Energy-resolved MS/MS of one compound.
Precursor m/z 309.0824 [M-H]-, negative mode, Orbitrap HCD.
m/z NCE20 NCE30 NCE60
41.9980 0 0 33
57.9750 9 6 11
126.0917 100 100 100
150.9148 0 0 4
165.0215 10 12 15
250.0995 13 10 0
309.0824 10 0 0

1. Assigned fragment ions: 126.0917 C7H12NO-; 57.9750 CNS-; 41.9980 CNO-
2. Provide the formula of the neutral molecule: C15H19ClN2OS
3. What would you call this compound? N-[(3-chloro-4-methylphenyl)carbamothioyl]cyclohexanecarboxamide
4. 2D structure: Cc1ccc(NC(=S)NC(=O)C2CCCCC2)cc1Cl
